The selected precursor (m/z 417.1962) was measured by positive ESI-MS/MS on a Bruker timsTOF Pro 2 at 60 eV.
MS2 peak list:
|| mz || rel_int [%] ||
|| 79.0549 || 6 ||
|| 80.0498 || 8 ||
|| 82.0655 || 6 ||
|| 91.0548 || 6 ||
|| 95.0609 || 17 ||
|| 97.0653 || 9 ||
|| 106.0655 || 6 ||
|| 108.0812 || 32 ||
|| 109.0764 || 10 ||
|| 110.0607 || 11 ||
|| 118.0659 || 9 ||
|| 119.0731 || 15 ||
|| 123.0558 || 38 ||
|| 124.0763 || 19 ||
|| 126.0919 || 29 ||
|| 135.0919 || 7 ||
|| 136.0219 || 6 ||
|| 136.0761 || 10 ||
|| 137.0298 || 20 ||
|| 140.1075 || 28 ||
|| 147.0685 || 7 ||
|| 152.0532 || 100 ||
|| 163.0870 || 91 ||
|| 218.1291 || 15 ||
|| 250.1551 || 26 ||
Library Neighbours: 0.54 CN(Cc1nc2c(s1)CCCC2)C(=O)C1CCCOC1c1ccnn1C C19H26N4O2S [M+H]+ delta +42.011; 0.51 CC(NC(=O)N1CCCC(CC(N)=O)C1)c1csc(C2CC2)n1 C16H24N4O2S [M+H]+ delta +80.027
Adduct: [M+H]+
Formula: C21H28N4O3S
Smiles: C1(c2noc(C3(OC)CCN(C(C)C(=O)Nc4cccc(SC)c4)CC3)n2)CC1
